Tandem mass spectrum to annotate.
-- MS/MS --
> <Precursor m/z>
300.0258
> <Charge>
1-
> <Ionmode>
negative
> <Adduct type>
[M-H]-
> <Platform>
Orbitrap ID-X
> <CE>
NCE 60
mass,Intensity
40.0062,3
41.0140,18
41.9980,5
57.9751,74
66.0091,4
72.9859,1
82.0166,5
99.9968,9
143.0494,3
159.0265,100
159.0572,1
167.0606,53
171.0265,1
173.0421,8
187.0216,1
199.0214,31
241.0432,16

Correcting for [M-H]-, the parent compound comes out at 300.0258 + 1.0073 = 301.0331 Da.
Candidate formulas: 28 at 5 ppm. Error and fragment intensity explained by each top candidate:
C8H14Cl2FN5S -0.1 ppm, 92%
C11H9F2N3O3S -0.6 ppm, 95%
C6H10ClF2N7OS +2.2 ppm, 95%
C14H8FN3O2S +3.2 ppm, 92%
C14H11N3OS2 -4.2 ppm, 100%
Final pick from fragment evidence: C14H11N3OS2, at -4.2 ppm, RDBE 11.
How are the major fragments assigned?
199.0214 C12H7OS-, loss of C2H3N3S
173.0421 C11H9S-, loss of C3HN3OS
159.0265 C10H7S-, loss of C4H3N3OS
99.9968 C2H2N3S-, loss of C12H8OS
57.9751 CNS-, loss of C13H10N2OS
41.9980 CNO-, loss of C13H10N2S2; cyanate
Fragment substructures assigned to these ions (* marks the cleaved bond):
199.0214 *C(=O)CSc1ccc2ccccc2c1
173.0421 *CSc1ccc2ccccc2c1
159.0265 *Sc1ccc2ccccc2c1
99.9968 *Nc1nncs1
Identified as c1cc2ccccc2cc1SCC(=O)Nc1nncs1 (molecular formula C14H11N3OS2).
